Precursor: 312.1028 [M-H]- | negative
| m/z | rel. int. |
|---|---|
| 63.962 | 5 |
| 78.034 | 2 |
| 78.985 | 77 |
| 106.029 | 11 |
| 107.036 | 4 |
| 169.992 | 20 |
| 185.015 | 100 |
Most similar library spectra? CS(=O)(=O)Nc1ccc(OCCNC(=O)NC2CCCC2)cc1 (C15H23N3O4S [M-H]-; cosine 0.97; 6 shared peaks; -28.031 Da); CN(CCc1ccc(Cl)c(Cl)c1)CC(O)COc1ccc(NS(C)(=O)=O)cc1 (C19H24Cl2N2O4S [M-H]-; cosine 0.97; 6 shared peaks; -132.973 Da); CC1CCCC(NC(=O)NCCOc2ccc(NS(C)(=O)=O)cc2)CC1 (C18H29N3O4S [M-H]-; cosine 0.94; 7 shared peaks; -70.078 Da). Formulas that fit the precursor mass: C13H19N3O4S (+1.4 ppm), C9H18F2N5O3P (-4.7 ppm), C11H18F3N3O2S (+9.2 ppm), C10H23N3O4S2 (-9.3 ppm); 46 CHNOPSFCl formulas within 10 ppm. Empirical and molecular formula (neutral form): C13H19N3O4S. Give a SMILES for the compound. CS(=O)(=O)Nc1ccc(OCCNC(=O)N2CCC2)cc1. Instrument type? Bruker timsTOF Pro 2. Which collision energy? 40 eV. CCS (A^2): 180.3.
